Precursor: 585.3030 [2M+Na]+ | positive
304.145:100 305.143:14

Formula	C14H23N3OS
Fragments	304.145 C14H23N3NaOS+
Instrument	Bruker timsTOF Pro 2
Collision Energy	40 eV
Ccs	269.6
